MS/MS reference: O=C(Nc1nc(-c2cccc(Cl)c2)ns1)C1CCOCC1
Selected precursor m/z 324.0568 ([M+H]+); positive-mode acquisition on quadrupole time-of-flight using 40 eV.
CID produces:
75.0018 / 62, 85.0652 / 27 = C5H9O+, 138.0112 / 50, 169.9831 / 527, 212.0053 / 999 = C8H7ClN3S+
